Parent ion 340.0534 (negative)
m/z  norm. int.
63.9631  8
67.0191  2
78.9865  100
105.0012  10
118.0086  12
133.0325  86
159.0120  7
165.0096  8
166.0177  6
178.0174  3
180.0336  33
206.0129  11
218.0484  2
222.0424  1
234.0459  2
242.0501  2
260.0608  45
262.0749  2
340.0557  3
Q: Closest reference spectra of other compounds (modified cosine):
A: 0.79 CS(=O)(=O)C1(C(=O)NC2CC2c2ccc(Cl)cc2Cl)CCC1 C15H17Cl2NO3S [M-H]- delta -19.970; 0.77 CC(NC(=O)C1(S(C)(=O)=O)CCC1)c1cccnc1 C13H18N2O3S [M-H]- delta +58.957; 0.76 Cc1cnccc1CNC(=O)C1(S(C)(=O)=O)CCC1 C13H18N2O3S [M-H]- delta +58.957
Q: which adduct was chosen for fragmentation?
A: [M-H]-
Q: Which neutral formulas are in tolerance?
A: C11H17ClFN3O4S (-1.6 ppm), C14H16ClN3O3S (+1.7 ppm), C20H8FN3O2 (+1.8 ppm), C12H18ClF2N3S2 (+2.4 ppm); 106 CHNOPSFCl formulas within 10 ppm
Q: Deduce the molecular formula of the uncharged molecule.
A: C14H16ClN3O3S
Q: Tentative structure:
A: Cn1c(NC(=O)C2(S(C)(=O)=O)CCC2)nc2c(Cl)cccc21
Q: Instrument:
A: Bruker timsTOF Pro 2
Q: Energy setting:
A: 40 eV
Q: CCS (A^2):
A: 177.8
